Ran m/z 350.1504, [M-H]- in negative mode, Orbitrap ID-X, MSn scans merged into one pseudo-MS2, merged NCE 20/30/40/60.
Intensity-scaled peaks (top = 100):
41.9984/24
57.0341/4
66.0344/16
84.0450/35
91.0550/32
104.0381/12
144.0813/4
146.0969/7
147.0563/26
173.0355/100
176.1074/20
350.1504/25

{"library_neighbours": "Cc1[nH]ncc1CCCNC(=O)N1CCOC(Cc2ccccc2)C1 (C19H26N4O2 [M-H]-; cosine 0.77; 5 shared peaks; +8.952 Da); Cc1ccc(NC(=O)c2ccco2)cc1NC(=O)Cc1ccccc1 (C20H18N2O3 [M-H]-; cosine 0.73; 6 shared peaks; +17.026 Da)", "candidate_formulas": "C20H21N3O3 (-1.8 ppm), C20H24ClF2N (+3.3 ppm), C13H27ClN5O2P (-4.0 ppm), C10H22ClF4N7 (+4.4 ppm), C14H27Cl2N5O (-4.5 ppm); 27 CHNOPSFCl formulas within 5 ppm", "formula": "C20H21N3O3", "precursor_ion": "C20H20N3O3-", "fragments": "173.0355 C9H5N2O2-; 147.0563 C8H7N2O-; 91.0550 C7H7-; 84.0450 C4H6NO-; 41.9984 CNO-", "diagnostic_ions": "41.9984 = cyanate", "smiles": "Cc1nc2cc(NC(=O)N3CCOC(Cc4ccccc4)C3)ccc2o1"}
